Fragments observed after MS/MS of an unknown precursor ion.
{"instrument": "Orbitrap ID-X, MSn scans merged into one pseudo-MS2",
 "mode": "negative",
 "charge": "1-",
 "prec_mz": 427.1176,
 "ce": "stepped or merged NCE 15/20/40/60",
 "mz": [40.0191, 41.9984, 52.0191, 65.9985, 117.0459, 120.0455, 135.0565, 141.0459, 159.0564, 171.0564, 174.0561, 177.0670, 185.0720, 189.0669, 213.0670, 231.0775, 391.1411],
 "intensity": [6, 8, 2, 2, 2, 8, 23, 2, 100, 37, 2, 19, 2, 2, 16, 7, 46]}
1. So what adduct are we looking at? [M+Cl]-
2. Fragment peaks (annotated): 391.1411 C21H19N4O4-, 171.0564 C10H7N2O-, 159.0564 C9H7N2O-
3. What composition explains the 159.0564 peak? C9H7N2O-
4. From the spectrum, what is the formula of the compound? C21H20N4O4
5. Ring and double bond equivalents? 14
6. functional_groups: amide; lactam; benzene ring; pyrimidine
7. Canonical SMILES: CN1C(=O)COc2cc(NC(=O)CCCc3nc(=O)c4ccccc4[nH]3)ccc21
